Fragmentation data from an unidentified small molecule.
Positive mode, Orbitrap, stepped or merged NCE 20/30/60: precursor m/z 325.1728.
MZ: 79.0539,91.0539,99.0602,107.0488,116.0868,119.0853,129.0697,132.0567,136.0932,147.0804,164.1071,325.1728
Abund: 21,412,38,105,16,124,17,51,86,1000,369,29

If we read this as [M+H]+, the neutral should be 325.1728 - 1.0073 = 324.1655 Da.
Neutral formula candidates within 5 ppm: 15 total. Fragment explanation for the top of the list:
C18H26FO2P +0.2 ppm, 79%
C19H26ClFO -0.3 ppm, 79%
C12H20N8O3 -1.0 ppm, 94%
C17H22F2N2O2 +1.8 ppm, 100%
Note: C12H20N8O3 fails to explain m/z 136.0932, but C17H22F2N2O2 accounts for it as C6H12F2N+.
C17H22F2N2O2 explains the most fragment signal, so it is taken as the formula (+1.8 ppm, 7 rings plus double bonds).
Product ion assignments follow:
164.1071 C10H14NO+, loss of C7H9F2NO
147.0804 C10H11O+, loss of C7H12F2N2O
136.0932 C6H12F2N+, loss of C11H11NO2
132.0567 C9H8O+, loss of C8H15F2N2O
119.0853 C9H11+, loss of C8H12F2N2O2
107.0488 C7H7O+, loss of C10H16F2N2O
91.0539 C7H7+, loss of C10H16F2N2O2; benzyl/tropylium
Rough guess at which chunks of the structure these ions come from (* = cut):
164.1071 *NCC1CCOc2ccccc21
147.0804 *CC1CCOc2ccccc21
136.0932 *NC1CCC(F)(F)CC1
132.0567 *C1CCOc2ccccc21
With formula C17H22F2N2O2, the structure that explains the spectrum is O=C(NCC1CCOc2ccccc21)NC1CCC(F)(F)CC1.
